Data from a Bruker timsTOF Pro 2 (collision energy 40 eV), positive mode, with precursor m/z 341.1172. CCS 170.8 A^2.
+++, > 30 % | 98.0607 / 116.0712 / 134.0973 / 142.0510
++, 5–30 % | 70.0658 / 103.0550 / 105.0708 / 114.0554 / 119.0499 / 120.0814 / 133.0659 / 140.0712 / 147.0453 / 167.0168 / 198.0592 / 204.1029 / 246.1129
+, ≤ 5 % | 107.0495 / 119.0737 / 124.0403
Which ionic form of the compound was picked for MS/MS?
[M+H]+
From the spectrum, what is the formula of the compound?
C15H20N2O5S
Molecular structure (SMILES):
CNS(=O)(=O)c1ccc(CCC(=O)N2CCC(C(=O)O)C2)cc1
